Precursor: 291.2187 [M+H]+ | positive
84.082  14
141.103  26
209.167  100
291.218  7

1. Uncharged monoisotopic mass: 290.2107
2. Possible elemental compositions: C13H27FN4O2 (-1.3 ppm), C16H26N4O (+2.6 ppm), C15H30O5 (+7.2 ppm); 8 CHNOPSFCl formulas within 10 ppm
3. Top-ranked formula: C16H26N4O
4. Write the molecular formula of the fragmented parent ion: C16H27N4O+
5. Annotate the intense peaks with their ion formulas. 209.167 C12H21N2O+, 141.103 C7H13N2O+, 84.082 C5H10N+
6. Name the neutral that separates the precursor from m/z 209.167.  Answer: C4H6N2
7. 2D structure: Cc1nccn1CC1CCCN1C(=O)N(C)C1CCCC1
8. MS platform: Bruker timsTOF Pro 2
9. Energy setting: 20/40/60 eV combined
10. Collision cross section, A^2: 169.2
